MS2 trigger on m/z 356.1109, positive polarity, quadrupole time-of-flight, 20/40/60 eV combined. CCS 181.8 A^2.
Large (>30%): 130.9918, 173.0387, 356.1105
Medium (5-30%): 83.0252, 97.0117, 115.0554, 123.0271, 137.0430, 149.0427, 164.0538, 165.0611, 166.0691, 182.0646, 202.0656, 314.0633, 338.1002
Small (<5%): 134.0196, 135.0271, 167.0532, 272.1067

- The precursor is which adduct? [M+H]+
- For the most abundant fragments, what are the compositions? 338.1002 C15H20N3O2S2+, 137.0430 C8H9S+, 130.9918 C3H3N2O2S+
- Formula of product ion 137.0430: C8H9S+
- Anyone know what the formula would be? C15H21N3O3S2
- Functional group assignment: alcohol, sulfonamide, pyrrolidine, thiophene, pyrazole
- Name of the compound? (1-{[1-(propan-2-yl)-1H-pyrazol-4-yl]sulfonyl}-4-(thiophen-3-yl)pyrrolidin-3-yl)methanol
- Structure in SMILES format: CC(C)n1cc(S(=O)(=O)N2CC(CO)C(c3ccsc3)C2)cn1
